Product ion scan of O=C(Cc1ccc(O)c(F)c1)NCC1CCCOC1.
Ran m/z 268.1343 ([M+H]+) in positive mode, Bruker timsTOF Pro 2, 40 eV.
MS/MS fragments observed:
77.0386   0.056 C6H5+ / 79.0543   0.043 C6H7+ / 81.0699   0.097 C6H9+ / 105.0339   0.049 C7H5O+ / 116.1073   0.037 C6H14NO+ / 125.0403   1.000 C7H6FO+
Ion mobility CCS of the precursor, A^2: 162.9
